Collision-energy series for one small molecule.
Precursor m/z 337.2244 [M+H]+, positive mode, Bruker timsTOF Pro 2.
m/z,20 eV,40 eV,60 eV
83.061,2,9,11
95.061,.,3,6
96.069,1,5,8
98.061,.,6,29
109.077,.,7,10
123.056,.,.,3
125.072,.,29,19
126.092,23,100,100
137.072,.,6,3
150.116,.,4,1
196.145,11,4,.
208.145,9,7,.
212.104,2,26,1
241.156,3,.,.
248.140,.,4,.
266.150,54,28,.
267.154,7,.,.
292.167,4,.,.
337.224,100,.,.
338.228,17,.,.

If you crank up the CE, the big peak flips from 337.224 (C17H29N4O3+) to 126.092 (C7H12NO+).
formula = C17H28N4O3
name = 2-(cyclopropylmethoxy)-N-{[(2S,3S)-4-ethyl-3-(1-methyl-1H-imidazol-5-yl)morpholin-2-yl]methyl}acetamide
smiles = CCN1CCOC(CNC(=O)COCC2CC2)C1c1cncn1C
